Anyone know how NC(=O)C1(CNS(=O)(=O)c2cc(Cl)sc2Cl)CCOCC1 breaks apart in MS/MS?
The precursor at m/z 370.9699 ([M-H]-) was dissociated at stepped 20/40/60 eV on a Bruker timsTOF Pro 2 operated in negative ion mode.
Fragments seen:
low [below 5%]: 80.9810 [C4HS-] 98.0601 [C5H8NO-] 126.0558 [C6H8NO2-] 128.9440 180.9187 [C4H2ClO2S2-] 192.0470 229.8897 [C4H2Cl2NO2S2-] | mid [5-30%]: 93.9757 114.9417 [C4ClS-] 128.0722 [C6H10NO2-] | high [above 30% of base peak]: 291.9883 [C10H11ClNO3S2-] 370.9704 [C11H13Cl2N2O4S2-]
